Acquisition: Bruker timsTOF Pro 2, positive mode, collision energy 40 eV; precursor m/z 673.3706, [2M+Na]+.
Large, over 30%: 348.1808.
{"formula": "C18H23N5O", "precursor_ion": "C36H46N10NaO2+"}
